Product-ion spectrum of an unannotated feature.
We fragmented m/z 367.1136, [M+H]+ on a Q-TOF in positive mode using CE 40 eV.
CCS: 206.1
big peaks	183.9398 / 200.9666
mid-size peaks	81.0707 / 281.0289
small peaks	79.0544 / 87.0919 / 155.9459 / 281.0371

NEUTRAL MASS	366.1055
FORMULA	C16H23BrN4O
RDBE	7
SMILES	N1(C2CCC(NC(=O)c3ccncc3Br)CC2)CCNCC1
